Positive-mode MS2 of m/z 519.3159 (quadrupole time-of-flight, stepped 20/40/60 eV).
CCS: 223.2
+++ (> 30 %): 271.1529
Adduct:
[2M+Na]+
What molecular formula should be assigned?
C13H20N4O
